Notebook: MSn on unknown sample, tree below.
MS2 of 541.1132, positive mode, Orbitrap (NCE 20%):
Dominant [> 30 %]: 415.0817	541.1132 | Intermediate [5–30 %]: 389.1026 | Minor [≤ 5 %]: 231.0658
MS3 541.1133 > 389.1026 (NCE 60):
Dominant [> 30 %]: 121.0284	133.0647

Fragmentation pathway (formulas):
C30H21O10+ -(C7H4O4)-> C23H17O6+
Q: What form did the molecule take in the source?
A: [M+H]+
Q: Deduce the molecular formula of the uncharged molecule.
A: C30H20O10
Q: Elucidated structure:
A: O=C1c2c(O)cc(O)cc2OC(c2ccc(O)cc2)C1c1c(O)cc(O)c2c(=O)cc(-c3ccc(O)cc3)oc12
Q: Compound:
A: Volkensiflavone
Q: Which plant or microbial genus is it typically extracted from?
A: Garcinia
